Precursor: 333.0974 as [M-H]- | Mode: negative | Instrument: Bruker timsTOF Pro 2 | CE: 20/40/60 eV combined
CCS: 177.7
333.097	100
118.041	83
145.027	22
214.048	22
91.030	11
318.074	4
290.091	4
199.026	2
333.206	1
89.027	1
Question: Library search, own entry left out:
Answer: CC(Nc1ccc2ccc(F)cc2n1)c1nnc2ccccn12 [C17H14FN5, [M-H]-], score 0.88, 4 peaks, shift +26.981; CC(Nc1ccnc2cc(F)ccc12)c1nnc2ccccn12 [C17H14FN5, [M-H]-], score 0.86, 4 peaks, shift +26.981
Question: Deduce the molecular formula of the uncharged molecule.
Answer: C16H13F3N4O
Question: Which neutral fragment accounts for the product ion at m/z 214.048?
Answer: C6H5N3
Question: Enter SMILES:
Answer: FC(F)(F)c1cccc(C(C)NC(=O)c2ccc3nncn3c2)c1
